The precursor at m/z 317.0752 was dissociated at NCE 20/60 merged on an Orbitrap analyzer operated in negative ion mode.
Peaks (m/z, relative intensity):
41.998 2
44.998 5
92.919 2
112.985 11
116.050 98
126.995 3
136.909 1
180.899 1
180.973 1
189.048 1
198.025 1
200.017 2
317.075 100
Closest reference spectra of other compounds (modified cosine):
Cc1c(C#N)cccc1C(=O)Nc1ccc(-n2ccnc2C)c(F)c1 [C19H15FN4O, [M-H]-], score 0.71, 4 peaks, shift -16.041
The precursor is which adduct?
[M-H]-
Neutral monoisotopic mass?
318.0827
Molecular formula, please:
C19H14N2OS
Compound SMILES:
O=c1[nH]c(Cc2ccccc2)nc2scc(-c3ccccc3)c12
Exam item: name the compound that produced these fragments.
2-benzyl-5-phenylthieno[2,3-d]pyrimidin-4(3H)-one
